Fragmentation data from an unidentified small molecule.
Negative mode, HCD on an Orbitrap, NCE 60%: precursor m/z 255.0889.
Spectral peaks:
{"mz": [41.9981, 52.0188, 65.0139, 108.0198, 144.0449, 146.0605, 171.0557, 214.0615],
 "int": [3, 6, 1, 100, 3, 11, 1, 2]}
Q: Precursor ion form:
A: [M-H]-
Q: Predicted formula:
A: C13H12N4O2
Q: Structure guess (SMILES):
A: O=C1CCc2cc(C(=O)Nc3ccn[nH]3)ccc2N1
